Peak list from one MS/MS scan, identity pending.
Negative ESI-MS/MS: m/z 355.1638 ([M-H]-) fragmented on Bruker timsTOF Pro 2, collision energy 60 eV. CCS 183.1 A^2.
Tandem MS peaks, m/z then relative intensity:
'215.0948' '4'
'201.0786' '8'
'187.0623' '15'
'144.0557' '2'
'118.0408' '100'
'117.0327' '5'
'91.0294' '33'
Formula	C16H20N8O2
Smiles	CC(C)C(CCNC(=O)c1c[nH]nn1)NC(=O)c1cnc2cccnn12
